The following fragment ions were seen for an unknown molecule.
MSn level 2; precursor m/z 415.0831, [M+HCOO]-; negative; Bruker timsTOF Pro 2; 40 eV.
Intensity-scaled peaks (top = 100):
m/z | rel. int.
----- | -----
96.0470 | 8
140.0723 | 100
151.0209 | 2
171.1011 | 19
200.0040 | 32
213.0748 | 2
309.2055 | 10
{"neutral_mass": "370.0851", "fragments": "200.0040 C9H8Cl2N-, 140.0723 C7H10NO2-, 96.0470 C5H6NO-", "formula": "C17H20Cl2N2O3", "rdbe": "8", "smiles": "CC(=O)N1CCCC(O)(C(=O)N2CCc3cc(Cl)cc(Cl)c3C2)C1", "name": "1-[3-(6,8-dichloro-1,2,3,4-tetrahydroisoquinoline-2-carbonyl)-3-hydroxypiperidin-1-yl]ethan-1-one"}
